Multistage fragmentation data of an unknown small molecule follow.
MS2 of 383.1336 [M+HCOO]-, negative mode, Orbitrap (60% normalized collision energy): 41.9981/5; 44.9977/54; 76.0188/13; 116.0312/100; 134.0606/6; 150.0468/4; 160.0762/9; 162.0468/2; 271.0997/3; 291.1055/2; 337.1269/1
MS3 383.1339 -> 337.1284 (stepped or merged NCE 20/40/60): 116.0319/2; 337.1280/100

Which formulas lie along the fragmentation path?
C17H18F3N4O3- -(CH2O2)-> C16H16F3N4O-
{"formula": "C16H17F3N4O", "smiles": "Cc1cccc(C(=O)NCc2nnc3n2CCC(C(F)(F)F)C3)c1"}
